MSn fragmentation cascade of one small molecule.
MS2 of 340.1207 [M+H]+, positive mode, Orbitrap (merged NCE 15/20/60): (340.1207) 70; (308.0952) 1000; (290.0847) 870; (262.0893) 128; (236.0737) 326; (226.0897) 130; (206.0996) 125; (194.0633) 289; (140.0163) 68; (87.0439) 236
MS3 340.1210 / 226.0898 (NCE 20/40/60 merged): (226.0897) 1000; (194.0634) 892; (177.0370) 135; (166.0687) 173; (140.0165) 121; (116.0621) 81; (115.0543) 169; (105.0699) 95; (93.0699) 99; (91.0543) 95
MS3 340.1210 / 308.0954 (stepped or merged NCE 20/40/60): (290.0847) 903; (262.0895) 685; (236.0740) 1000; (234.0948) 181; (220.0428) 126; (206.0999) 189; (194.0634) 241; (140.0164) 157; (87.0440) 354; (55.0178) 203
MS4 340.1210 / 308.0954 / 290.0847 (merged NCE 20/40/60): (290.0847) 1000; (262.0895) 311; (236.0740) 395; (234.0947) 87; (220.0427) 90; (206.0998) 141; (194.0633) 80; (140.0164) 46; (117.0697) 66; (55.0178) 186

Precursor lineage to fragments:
C16H22NO5S+, minus C5H6O3 gives C11H16NO2S+
C16H22NO5S+, minus CH4O gives C15H18NO4S+, minus H2O gives C15H16NO3S+
{"formula": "C16H21NO5S", "smiles": "C1CCCCc2sc(NC(=O)CCCC(=O)O)c(C(=O)OC)c21"}
